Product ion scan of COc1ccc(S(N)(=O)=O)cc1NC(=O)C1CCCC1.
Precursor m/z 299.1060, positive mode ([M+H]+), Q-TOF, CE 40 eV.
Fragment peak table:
{69.070, 36} = C5H9+
{77.039, 29} = C6H5+
{92.050, 15} = C6H6N+
{94.066, 23} = C6H8N+
{95.050, 42} = C6H7O+
{97.065, 11} = C6H9O+
{122.061, 100} = C7H8NO+
{123.045, 12}
{150.055, 11} = C8H8NO2+
{162.056, 12} = C9H8NO2+
{203.094, 27} = C12H13NO2+
{218.118, 37} = C13H16NO2+
Collision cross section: 174.1
